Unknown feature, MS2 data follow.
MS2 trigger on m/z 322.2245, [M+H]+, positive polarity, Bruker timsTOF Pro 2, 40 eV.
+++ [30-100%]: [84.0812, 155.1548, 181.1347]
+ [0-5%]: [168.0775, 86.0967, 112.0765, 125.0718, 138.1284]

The [M+H]+ assignment implies a neutral mass of 322.2245 - 1.0073 = 321.2172 Da.
Within 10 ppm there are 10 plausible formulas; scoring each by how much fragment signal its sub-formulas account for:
C13H28FN5O3 -1.2 ppm, 100%
C16H27N5O2 +2.3 ppm, 100%
C14H32N3O3P -2.8 ppm, 98%
C11H28ClN9 +5.0 ppm, 81%
C13H31N5O2S -8.2 ppm, 80%
Fragment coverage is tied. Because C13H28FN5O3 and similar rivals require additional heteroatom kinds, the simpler C16H27N5O2 is chosen (+2.3 ppm; RDBE 6).
The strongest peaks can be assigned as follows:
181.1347 C10H17N2O+, loss of C6H11N3O
168.0775 C7H10N3O2+, loss of C9H18N2
155.1548 C9H19N2+, loss of C7H9N3O2
86.0967 C5H12N+, loss of C11H16N4O2
84.0812 C5H10N+, loss of C11H18N4O2
Substructures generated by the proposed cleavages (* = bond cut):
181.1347 *C(=O)N1CCC(CN2CCCC2)C1
168.0775 *C(=O)NCCCc1nc(C)no1
155.1548 *N1CCC(CN2CCCC2)C1
86.0967 *CN1CCCC1
Record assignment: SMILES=Cc1noc(CCCNC(=O)N2CCC(CN3CCCC3)C2)n1; formula=C16H27N5O2
